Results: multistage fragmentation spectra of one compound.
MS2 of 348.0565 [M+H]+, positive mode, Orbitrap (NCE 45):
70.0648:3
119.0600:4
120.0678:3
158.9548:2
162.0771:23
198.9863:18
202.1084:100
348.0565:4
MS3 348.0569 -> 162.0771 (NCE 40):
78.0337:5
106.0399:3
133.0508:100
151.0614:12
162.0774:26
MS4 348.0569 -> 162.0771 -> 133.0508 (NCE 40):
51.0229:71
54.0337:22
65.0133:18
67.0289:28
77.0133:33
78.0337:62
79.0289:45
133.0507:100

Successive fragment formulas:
C13H15BrN7+ -(C6H7BrN2)-> C7H8N5+ -(CH3N)-> C6H5N4+
FORMULA: C13H14BrN7
SMILES: Cn1ncc2c(N3CC(Cn4cc(Br)cn4)C3)ncnc21
